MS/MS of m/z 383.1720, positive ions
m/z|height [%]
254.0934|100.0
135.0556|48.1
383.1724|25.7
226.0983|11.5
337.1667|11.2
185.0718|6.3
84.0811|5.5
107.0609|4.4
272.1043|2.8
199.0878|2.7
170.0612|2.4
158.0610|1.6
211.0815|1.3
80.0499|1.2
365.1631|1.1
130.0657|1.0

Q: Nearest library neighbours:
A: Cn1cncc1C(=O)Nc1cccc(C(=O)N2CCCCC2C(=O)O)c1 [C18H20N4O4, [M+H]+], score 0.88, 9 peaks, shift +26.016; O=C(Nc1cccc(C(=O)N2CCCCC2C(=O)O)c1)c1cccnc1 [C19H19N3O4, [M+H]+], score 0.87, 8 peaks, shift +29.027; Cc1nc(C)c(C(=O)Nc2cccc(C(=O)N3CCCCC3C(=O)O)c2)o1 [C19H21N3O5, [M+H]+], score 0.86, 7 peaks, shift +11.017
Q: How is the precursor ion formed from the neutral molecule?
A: [M+H]+
Q: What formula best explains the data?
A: C20H22N4O4
Q: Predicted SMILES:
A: Cc1ncc(C(=O)Nc2cccc(C(=O)N3CCCCC3C(=O)O)c2)c(C)n1
Q: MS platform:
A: Bruker timsTOF Pro 2
Q: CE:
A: 20/40/60 eV combined
Q: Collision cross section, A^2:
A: 184.5
